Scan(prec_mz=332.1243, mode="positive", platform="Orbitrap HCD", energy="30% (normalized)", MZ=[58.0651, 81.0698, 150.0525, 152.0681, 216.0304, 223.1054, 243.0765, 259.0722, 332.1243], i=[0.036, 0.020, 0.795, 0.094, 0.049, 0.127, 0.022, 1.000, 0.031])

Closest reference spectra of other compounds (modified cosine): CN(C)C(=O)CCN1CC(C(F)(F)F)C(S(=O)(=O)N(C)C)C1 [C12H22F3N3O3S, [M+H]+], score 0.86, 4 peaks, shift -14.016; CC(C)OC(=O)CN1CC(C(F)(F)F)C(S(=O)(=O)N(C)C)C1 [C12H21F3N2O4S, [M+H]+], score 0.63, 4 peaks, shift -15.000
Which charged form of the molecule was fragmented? [M+H]+
Which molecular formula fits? C11H20F3N3O3S
Assign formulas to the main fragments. 259.0722 C8H14F3N2O2S+; 223.1054 C9H14F3N2O+; 150.0525 C6H7F3N+
Structure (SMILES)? CCNC(=O)CN1CC(C(F)(F)F)C(S(=O)(=O)N(C)C)C1
